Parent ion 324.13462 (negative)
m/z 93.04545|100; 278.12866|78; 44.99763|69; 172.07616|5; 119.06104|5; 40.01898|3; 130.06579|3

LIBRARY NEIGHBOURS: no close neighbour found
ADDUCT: [M+HCOO]-
CANDIDATE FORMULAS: C12H17F4N3 (+2.0 ppm), C9H18F5N3O (-2.1 ppm), C17H17N3O (-2.7 ppm), C10H14FN9 (+2.9 ppm); 7 CHNOPSFCl formulas within 5 ppm
FORMULA: C17H17N3O
CLASS: Organoheterocyclic compounds > Indoles and derivatives > N-alkylindoles
GROUPS: ketone, benzene ring, indole, imidazole
SMILES: Cn1cc(C(=O)C2CCc3nc[nH]c3C2)c2ccccc21
NAME: Ramosetron
INSTRUMENT: Orbitrap ID-X, MSn scans merged into one pseudo-MS2
COLLISION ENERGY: stepped or merged NCE 15/20/40/60
